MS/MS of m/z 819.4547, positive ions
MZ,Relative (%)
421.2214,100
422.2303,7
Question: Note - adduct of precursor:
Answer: [2M+Na]+
Question: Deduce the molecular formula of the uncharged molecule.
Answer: C22H30N4O3
Question: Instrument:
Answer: Bruker timsTOF Pro 2
Question: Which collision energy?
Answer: stepped 20/40/60 eV
Question: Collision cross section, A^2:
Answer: 296.1
